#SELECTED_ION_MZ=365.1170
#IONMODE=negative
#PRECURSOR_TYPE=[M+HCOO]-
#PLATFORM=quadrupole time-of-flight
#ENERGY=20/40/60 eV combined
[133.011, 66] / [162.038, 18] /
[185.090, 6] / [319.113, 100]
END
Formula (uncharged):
C16H20N2O3S
Structural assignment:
COC1CCOCC1NC(=O)NCc1cc2ccccc2s1
Identity:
rac-3-[(1-benzothiophen-2-yl)methyl]-1-[(3R,4R)-4-methoxyoxan-3-yl]urea
